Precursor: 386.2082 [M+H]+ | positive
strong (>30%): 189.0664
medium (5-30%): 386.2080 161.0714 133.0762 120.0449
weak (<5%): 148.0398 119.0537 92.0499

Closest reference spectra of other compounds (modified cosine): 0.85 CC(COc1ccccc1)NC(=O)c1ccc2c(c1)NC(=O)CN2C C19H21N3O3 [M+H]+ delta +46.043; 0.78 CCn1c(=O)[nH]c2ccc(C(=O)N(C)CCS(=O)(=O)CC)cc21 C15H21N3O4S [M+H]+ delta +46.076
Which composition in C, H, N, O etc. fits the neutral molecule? C21H27N3O4
Write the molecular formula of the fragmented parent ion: C21H28N3O4+
What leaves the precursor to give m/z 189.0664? C11H19NO2
Structure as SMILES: Cc1ccc(-c2nn(C)cc2C(=O)N2CCC3CC(CC(=O)O)CCC3C2)o1
Which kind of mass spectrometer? Bruker timsTOF Pro 2
Collision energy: stepped 20/40/60 eV
Collision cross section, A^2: 198.2
